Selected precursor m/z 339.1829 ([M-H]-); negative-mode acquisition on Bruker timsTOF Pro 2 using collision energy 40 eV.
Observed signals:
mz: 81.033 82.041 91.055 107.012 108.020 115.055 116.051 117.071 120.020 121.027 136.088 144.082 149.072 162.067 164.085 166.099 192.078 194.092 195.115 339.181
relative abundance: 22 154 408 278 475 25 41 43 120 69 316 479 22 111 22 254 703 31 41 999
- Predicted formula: C19H24N4O2
- Suggested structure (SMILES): O=C(Nc1ccnn1CC1CCOC1)N1CCCc2ccccc2C1
